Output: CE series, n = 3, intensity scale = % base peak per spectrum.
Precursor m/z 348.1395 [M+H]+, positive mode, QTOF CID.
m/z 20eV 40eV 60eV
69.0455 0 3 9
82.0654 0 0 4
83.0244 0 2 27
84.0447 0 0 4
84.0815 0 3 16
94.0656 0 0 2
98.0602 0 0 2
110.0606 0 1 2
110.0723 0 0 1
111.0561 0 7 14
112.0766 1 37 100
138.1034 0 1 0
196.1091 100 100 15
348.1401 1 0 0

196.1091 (C9H14N3O2+) rules the low-energy spectrum, and 112.0766 (C6H10NO+) rules the high-energy one.
1. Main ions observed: 196.1091 C9H14N3O2+; 112.0766 C6H10NO+; 84.0815 C5H10N+; 83.0244 C3H3N2O+
2. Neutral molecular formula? C12H16F3N7O2
3. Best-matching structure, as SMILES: Cc1noc(C2CN(Cc3nnnn3CC(F)(F)F)CC(C)O2)n1
